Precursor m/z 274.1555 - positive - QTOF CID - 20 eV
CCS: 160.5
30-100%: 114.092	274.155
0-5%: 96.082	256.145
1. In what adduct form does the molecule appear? [M+H]+
2. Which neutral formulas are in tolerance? C8H19N9S (-0.7 ppm), C10H22F3N3S (-1.6 ppm), C15H19N3O2 (+1.8 ppm), C13H24NO3P (-4.2 ppm), C10H20ClN7 (+5.0 ppm); 12 CHNOPSFCl formulas within 10 ppm
3. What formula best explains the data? C15H19N3O2
4. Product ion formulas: 256.145 C15H18N3O+, 114.092 C6H12NO+
5. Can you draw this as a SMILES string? N#Cc1ccccc1NC(=O)CCN1CCCC(O)C1
